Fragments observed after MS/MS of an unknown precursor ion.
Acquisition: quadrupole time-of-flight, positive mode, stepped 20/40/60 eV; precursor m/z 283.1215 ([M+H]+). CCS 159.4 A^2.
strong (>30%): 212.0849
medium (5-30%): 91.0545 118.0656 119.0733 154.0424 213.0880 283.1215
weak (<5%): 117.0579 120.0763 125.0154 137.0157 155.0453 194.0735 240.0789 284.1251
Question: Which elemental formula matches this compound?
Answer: C14H19ClN2O2
Question: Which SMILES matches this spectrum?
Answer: O1CC(C)N(C(=O)C(C)N)CC1c1ccccc1Cl
